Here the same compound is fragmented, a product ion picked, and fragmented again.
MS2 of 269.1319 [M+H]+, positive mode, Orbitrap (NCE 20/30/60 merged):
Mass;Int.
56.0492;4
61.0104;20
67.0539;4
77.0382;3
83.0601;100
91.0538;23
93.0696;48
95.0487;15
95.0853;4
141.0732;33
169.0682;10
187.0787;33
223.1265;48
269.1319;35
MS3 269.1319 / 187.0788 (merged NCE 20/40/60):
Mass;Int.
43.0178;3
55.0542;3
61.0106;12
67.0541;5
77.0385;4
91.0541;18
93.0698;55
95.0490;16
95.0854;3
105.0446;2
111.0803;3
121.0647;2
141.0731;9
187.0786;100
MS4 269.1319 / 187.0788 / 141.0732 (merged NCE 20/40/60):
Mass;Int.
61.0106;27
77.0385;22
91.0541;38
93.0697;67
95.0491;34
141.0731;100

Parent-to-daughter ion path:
C13H21N2O2S+, minus C4H6N2 gives C9H15O2S+, minus CH2O2 gives C8H13S+
So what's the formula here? C13H20N2O2S
Give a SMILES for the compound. CSCC1CCC(C(=O)O)(n2cc(C)cn2)CC1
